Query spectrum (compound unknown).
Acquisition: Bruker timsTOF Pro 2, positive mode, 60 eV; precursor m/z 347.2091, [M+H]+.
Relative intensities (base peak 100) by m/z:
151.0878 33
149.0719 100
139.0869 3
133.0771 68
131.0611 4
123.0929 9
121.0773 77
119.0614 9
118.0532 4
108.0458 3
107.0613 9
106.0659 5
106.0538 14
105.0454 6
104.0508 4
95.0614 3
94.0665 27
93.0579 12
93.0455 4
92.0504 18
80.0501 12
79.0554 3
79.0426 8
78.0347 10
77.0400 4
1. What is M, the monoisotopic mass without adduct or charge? 346.2005
2. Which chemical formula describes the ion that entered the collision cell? C18H27N4O3+
3. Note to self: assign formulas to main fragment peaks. 151.0878 C8H11N2O+, 149.0719 C8H9N2O+, 133.0771 C8H9N2+, 121.0773 C7H9N2+, 106.0538 C6H6N2+, 94.0665 C6H8N+, 92.0504 C6H6N+, 80.0501 C5H6N+
4. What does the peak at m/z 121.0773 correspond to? C7H9N2+
5. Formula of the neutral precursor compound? C18H26N4O3
6. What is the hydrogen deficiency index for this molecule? 8
7. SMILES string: CN(C)c1ccncc1C(=O)N1CCC(C2OCCC2C(N)=O)CC1
